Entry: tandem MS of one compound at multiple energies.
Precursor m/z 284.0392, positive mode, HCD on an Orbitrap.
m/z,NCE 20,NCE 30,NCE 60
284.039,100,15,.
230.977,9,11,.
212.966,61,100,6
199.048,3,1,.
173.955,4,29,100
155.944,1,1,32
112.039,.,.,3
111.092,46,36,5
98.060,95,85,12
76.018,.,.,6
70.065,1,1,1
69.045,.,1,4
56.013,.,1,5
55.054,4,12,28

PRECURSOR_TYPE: [M+H]+. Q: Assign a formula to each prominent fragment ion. 212.966 C7H6BrN2O+, 155.944 C5H3BrN+, 111.092 C6H11N2+, 98.060 C5H8NO+, 55.054 C4H7+. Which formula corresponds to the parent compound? C11H14BrN3O. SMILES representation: CN(C(=O)N1CCCC1)c1ccc(Br)cn1. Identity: N-(5-bromopyridin-2-yl)-N-methylpyrrolidine-1-carboxamide.
